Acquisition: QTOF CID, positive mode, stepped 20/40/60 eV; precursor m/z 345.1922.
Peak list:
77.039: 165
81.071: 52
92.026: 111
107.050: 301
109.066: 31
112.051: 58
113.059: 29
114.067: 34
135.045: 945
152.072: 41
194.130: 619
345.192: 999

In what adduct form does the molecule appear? [M+H]+
What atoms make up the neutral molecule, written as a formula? C18H24N4O3
Structural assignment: COc1cccc(C(=O)NC2CCCCC2Cc2n[nH]c(=O)n2C)c1
